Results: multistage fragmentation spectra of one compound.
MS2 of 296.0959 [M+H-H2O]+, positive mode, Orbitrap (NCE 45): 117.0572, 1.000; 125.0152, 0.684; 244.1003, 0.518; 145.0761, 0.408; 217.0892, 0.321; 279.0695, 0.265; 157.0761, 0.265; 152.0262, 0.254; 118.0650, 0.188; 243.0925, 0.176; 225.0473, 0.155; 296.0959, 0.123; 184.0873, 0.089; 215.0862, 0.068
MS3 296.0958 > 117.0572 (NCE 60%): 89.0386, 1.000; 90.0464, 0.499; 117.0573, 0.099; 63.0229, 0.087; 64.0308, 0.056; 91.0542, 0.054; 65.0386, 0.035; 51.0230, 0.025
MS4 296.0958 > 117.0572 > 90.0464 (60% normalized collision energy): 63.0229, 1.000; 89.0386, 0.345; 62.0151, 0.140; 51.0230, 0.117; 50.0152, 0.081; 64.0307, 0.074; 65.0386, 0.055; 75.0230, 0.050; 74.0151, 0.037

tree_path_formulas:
C17H15ClN3+ -(C9H8ClN2)-> C8H7N+ -(CHN)-> C7H6+
{"formula": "C17H16ClN3O", "smiles": "NCC(O)(c1ccc(Cl)cc1)c1ccc(-c2cn[nH]c2)cc1"}
